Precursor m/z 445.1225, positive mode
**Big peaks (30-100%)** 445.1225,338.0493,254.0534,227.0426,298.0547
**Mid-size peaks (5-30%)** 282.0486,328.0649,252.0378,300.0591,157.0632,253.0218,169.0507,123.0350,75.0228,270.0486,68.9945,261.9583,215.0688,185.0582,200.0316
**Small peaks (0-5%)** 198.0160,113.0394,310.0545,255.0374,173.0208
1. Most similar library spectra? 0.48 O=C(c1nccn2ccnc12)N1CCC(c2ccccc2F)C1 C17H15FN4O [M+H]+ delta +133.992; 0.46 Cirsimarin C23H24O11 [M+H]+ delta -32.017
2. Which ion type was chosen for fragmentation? [M+H]+
3. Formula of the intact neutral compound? C20H15F3N6O3
4. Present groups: amide, benzene ring, pyrimidine, trifluoromethyl
5. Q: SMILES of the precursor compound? CN(C(=O)Cn1cnc2c(nnn2-c2ccc(OC(F)(F)F)cc2)c1=O)c1ccccc1
6. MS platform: Orbitrap ID-X, MSn scans merged into one pseudo-MS2
7. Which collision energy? NCE 20/30/40/45/60 merged
